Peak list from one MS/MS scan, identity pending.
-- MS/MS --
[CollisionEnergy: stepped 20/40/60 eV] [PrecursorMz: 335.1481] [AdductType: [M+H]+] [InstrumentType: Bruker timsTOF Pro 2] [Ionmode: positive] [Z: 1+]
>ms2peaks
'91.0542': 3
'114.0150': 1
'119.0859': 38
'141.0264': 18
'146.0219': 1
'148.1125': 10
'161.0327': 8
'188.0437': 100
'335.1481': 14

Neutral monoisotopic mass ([M+H]+): 335.1481 - 1.0073 = 334.1408 Da
Exam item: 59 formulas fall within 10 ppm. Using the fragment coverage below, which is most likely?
C12H23FN6S2 -0.4 ppm, 100%
C17H17F3N4 +0.9 ppm, 100%
C12H15FN10O -1.8 ppm, 100%
C14H18F4N4O -2.5 ppm, 100%
C11H22N6O4S -4.5 ppm, 100%
Equal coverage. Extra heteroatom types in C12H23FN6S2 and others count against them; C17H17F3N4 stands (+0.9 ppm, RDBE 10).
Fragment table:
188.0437 C7H5F3N3+, loss of C10H13N
148.1125 C10H14N+, loss of C7H4F3N3
119.0859 C9H11+, loss of C8H7F3N4
91.0542 C7H7+, loss of C10H11F3N4; benzyl/tropylium
Annotated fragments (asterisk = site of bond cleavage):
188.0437 *c1nnc2ccc(C(F)(F)F)cn12
148.1125 *CNCc1cc(C)cc(C)c1
119.0859 *Cc1cc(C)cc(C)c1
Annotation: Cc1cc(C)cc(CNCc2nnc3ccc(C(F)(F)F)cn23)c1, C17H17F3N4
